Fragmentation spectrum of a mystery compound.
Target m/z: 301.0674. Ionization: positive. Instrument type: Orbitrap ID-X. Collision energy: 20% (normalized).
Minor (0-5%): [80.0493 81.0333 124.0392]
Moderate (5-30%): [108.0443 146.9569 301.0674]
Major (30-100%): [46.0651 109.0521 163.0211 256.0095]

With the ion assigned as [M+H]+, the free molecule has mass 301.0674 - 1.0073 = 300.0601.
My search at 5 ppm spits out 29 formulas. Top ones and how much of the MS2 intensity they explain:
C9H12ClF3N4O2 +0.1 ppm, 69%
C12H16N2O3S2 -0.4 ppm, 100%
C10H10F2N6OS -1.2 ppm, 95%
C10H16ClF2N2O2P -1.6 ppm, 74%
C12H8N6O4 -1.9 ppm, 96%
The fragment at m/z 146.9569 argues against C12H8N6O4, since only C12H16N2O3S2 gives a fit, namely C4H3O2S2+.
Formula C12H16N2O3S2 matches the most product ion signal (-0.4 ppm, 6 rings plus double bonds).
Main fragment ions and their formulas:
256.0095 C10H10NO3S2+, loss of dimethylamine or ethylamine (C2H7N)
146.9569 C4H3O2S2+, loss of C8H14N2O
109.0521 C6H7NO+, loss of C6H10NO2S2
108.0443 C6H6NO+, loss of C6H11NO2S2
80.0493 C5H6N+, loss of C7H11NO3S2
46.0651 C2H8N+, loss of C10H9NO3S2
Assign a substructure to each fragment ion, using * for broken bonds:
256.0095 *C(CNS(=O)(=O)c1cccs1)c1ccco1
146.9569 *S(=O)(=O)c1cccs1
Taken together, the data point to s1cccc1S(=O)(=O)NCC(c1ccco1)N(C)C (C12H16N2O3S2).
Isomers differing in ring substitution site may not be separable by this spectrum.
